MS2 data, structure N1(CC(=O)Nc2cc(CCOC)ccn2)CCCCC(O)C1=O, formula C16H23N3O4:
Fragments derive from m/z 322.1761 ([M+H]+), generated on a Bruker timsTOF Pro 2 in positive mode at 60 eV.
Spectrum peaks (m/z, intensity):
**30-100%** 85.0652 [C5H9O+] 108.0686 [C6H8N2+] 114.0917 [C6H12NO+] 121.0763 [C7H9N2+]
**5-30%** 67.0548 [C5H7+] 70.0657 [C4H8N+] 96.0814 [C6H10N+] 104.0498 [C7H6N+] 133.0764 [C8H9N2+] 153.1028 [C8H13N2O+] 161.0708 [C9H9N2O+]
**0-5%** 77.0390 [C6H5+]
Ion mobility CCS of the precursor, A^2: 179.7
